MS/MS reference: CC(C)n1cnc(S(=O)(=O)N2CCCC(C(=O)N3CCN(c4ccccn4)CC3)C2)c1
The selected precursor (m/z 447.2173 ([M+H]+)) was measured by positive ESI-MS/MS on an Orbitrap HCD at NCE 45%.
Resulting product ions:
strong (>30%): 191.0485 284.1064
medium (5-30%): 111.0915 121.0759 164.1182 220.1445
weak (<5%): 70.0650 110.0600 112.0756 147.0916 149.0015 157.0429 173.0379 178.0974 242.0595
